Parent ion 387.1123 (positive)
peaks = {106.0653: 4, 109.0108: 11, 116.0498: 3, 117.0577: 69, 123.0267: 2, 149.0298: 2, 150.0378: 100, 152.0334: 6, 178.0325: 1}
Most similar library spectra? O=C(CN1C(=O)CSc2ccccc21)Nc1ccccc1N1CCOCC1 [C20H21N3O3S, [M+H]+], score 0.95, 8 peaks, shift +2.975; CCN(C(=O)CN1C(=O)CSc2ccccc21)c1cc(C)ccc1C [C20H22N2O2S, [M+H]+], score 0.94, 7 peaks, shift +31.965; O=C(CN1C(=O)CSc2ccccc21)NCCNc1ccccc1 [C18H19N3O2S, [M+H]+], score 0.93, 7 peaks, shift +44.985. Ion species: [M+H]+. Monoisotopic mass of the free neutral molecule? 386.1049. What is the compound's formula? C18H18N4O4S. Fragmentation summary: 150.0378 C8H8NS+, 117.0577 C8H7N+, 116.0498 C8H6N+, 109.0108 C6H5S+, 106.0653 C7H8N+. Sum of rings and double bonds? 12. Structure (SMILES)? O=C(CN1C(=O)CSc2ccccc21)NCCNc1ccccc1[N+](=O)[O-]. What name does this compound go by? N-{2-[(2-nitrophenyl)amino]ethyl}-2-(3-oxo-3,4-dihydro-2H-1,4-benzothiazin-4-yl)acetamide. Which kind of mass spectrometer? Bruker timsTOF Pro 2. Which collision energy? 60 eV. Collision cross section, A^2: 186.6.
